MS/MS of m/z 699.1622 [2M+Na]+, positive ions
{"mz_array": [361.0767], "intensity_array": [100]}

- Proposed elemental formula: C14H18N4O2S2
- Which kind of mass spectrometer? Bruker timsTOF Pro 2
- CE: 20 eV
- Collision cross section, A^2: 253.7
